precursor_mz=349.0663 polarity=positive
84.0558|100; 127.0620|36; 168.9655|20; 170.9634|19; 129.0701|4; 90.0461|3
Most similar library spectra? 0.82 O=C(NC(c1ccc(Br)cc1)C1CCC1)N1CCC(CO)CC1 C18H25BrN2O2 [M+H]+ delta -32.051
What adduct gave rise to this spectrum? [M+H]+
Q: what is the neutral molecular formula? C15H17BrN4O
Product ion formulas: 168.9655 C7H6Br+, 127.0620 C4H7N4O+, 84.0558 C3H6N3+
How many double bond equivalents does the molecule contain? 9
What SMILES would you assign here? Cn1nncc1C(=O)NC1(c2ccc(Br)cc2)CCCC1
MS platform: Bruker timsTOF Pro 2
Which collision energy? 60 eV
Collision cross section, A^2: 178.5
